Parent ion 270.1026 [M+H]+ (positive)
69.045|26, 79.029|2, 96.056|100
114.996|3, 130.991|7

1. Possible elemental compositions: C10H12F5N3 (+0.7 ppm), C8H9F2N9 (+1.6 ppm), C10H15N5O2S (+2.5 ppm), C9H17ClFN3O3 (+4.0 ppm), C15H12FN3O (-4.1 ppm); 19 CHNOPSFCl formulas within 10 ppm
2. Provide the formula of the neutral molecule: C10H15N5O2S
3. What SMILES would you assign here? CC(C)n1cc(S(=O)(=O)Nc2ccnn2C)cn1
4. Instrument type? Bruker timsTOF Pro 2
5. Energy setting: 60 eV
6. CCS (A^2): 163.5
